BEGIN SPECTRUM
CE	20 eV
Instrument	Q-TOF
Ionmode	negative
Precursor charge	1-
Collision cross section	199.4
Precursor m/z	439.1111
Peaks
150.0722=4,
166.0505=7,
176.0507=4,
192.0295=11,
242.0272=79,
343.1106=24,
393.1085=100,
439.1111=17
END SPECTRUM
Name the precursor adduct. [M+HCOO]-
Exact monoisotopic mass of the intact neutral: 394.1140
Formulas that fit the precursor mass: C18H28Cl2O3S (-1.8 ppm), C12H25F2N2O6PS (-2.5 ppm), C19H17F3N2O4 (-2.9 ppm), C14H21ClF2N6OS (-6.4 ppm); 183 CHNOPSFCl formulas within 10 ppm
Formula: C19H17F3N2O4
Detected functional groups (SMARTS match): urea, benzene ring, aryl fluoride
Connectivity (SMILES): O=C(NCc1cc2c(cc1OC(F)F)OCO2)NC1CC1c1cccc(F)c1
